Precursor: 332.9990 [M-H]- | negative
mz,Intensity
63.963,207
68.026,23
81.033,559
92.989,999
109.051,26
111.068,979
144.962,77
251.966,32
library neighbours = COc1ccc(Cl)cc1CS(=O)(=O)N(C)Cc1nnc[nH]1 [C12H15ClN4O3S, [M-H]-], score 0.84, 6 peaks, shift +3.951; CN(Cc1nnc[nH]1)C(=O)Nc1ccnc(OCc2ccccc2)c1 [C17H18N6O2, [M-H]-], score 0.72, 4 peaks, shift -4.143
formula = C11H12Cl2N4O2S
fragments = 251.966 C8H8Cl2NO2S-; 144.962 C6H3Cl2-; 111.068 C4H7N4-; 92.989 CH3NO2S-; 63.963 O2S-
smiles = CN(Cc1nnc[nH]1)S(=O)(=O)Cc1ccc(Cl)c(Cl)c1
name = 1-(3,4-dichlorophenyl)-N-methyl-N-[(4H-1,2,4-triazol-3-yl)methyl]methanesulfonamide
instrument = Bruker timsTOF Pro 2
collision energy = 60 eV
ccs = 165.5
